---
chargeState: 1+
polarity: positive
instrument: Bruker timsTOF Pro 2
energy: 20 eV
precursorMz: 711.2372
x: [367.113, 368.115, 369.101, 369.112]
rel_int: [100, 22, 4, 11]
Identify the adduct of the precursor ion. [2M+Na]+. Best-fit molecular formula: C15H24N2O3S2.
